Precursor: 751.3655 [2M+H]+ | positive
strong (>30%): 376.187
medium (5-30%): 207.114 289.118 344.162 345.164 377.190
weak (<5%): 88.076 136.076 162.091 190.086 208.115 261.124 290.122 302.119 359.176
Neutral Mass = 375.1794
Formula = C19H25N3O5
Smiles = COCCN1CC(C(=O)NC2CCN(c3ccccc3OC)C2=O)CC1=O
Instrument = Bruker timsTOF Pro 2
Collision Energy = 20/40/60 eV combined
Ccs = 263.9
